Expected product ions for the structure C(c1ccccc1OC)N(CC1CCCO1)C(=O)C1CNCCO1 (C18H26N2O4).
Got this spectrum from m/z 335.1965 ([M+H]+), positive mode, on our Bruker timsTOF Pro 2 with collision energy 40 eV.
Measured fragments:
91.055, 100 "C7H7+";
121.065, 83 "C8H9O+";
93.071, 15 "C7H9+"
